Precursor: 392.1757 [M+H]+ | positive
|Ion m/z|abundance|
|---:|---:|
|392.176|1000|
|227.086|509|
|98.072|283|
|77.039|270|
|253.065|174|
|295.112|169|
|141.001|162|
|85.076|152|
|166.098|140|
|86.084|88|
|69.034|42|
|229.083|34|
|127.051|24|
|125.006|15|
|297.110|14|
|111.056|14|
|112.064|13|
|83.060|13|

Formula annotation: C18H25N5O3S. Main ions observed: 253.065 C11H13N2O3S+, 98.072 C4H8N3+, 77.039 C6H5+. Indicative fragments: 77.039 = phenyl. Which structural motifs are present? amide; sulfonamide; benzene ring; piperazine. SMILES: Cc1nc(C)n(C(C)CC(=O)N2CCN(S(=O)(=O)c3ccccc3)CC2)n1. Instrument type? Bruker timsTOF Pro 2. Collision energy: 20/40/60 eV combined. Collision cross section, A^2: 182.2.
